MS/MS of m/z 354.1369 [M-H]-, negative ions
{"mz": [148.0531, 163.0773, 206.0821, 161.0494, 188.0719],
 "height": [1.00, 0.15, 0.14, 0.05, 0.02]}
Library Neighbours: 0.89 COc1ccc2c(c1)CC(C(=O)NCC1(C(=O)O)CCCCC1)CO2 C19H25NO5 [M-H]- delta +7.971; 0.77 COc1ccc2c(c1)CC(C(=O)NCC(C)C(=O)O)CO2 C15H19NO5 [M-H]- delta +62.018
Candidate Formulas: C15H22ClF4N3 (+1.0 ppm), C17H25NO5S (-3.3 ppm), C21H25NS2 (+3.8 ppm), C20H21NO5 (+6.2 ppm), C14H22N5O4P (+9.1 ppm); 55 CHNOPSFCl formulas within 10 ppm
Formula: C20H21NO5
Precursor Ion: C20H20NO5-
Smiles: C1Oc2ccc(OC)cc2CC1C(=O)NCC(C(=O)O)c1ccccc1
Name: 3-[(6-methoxy-3,4-dihydro-2H-1-benzopyran-3-yl)formamido]-2-phenylpropanoic acid
Instrument: Bruker timsTOF Pro 2
Collision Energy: 40 eV
Ccs: 198.1
